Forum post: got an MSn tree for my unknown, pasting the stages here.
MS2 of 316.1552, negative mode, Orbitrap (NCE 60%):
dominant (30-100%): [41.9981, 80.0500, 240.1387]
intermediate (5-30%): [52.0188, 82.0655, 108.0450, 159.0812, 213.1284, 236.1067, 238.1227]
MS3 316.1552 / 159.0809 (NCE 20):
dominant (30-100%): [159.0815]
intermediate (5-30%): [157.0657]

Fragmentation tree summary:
C18H22NO4-, minus C7H11NO3 gives C11H11O-
How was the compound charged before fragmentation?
[M-H]-
Assigned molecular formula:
C18H23NO4
Candidate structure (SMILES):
COCC1(C(=O)O)CCN(C(=O)c2ccc3c(c2)CCCC3)C1
